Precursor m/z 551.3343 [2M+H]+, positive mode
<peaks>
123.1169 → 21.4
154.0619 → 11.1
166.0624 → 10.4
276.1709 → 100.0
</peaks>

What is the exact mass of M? 275.1634
State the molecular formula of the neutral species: C15H21N3O2
What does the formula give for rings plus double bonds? 7
Structure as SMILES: c1(C(=O)N2CC3(CCC3)C2C(C)C)cncc(OC)n1
MS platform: Bruker timsTOF Pro 2
CE: 20 eV
Collision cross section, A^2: 235.6
